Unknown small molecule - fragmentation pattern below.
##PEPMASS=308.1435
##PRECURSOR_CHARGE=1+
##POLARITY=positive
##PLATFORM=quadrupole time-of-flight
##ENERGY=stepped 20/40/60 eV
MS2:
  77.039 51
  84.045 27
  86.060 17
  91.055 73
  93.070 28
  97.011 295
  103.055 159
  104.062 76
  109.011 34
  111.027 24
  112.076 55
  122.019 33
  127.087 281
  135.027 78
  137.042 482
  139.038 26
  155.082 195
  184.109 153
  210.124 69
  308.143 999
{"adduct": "[M+H]+", "neutral_mass": "307.1354", "precursor_ion": "C15H22N3O2S+", "fragments": "184.109 C8H14N3O2+, 155.082 C7H11N2O2+, 137.042 C8H9S+, 127.087 C6H11N2O+, 97.011 C5H5S+", "formula": "C15H21N3O2S", "rdbe": "7", "groups": "imide; tertiary amine; urea; pyrrolidine; thiophene", "smiles": "CC1(C)NC(=O)N(CCN2CCCC2c2ccsc2)C1=O", "name": "5,5-dimethyl-3-{2-[2-(thiophen-3-yl)pyrrolidin-1-yl]ethyl}imidazolidine-2,4-dione"}
